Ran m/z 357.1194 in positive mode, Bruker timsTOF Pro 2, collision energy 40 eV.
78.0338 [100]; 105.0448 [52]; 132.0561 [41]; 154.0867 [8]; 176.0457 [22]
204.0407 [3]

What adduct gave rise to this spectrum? [M+H]+
Candidate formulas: C17H16N4O5 (+0.2 ppm), C10H21F4N2O5P (-0.8 ppm), C19H26Cl2S (-3.1 ppm); 101 CHNOPSFCl formulas within 10 ppm
What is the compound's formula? C17H16N4O5
Peak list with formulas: 176.0457 C8H6N3O2+, 154.0867 C8H12NO2+, 132.0561 C7H6N3+, 78.0338 C5H4N+
Does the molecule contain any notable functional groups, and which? amide; methoxy; benzene ring; pyridine
Can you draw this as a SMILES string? O=C(Cn1c(-c2ccccn2)noc1=O)Nc1cc(OC)cc(OC)c1
